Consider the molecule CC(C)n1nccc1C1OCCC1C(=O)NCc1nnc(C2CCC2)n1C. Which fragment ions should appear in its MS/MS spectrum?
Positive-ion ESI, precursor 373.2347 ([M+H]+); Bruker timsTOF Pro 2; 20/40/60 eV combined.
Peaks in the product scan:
110.0723 5 C5H8N3+
119.0613 4 C7H7N2+
121.0769 3 C7H9N2+
122.0723 35 C6H8N3+
138.1031 3 C7H12N3+
139.0973 5 C6H11N4+
147.0565 2 C8H7N2O+
150.1033 28 C8H12N3+
165.0763 25 C7H9N4O+
167.1299 26 C8H15N4+
193.1092 44 C9H13N4O+
263.1509 4 C13H19N4O2+
331.1887 16 C16H23N6O2+
355.2252 4 C19H27N6O+
373.2354 100 C19H29N6O2+
CCS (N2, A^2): 188.4
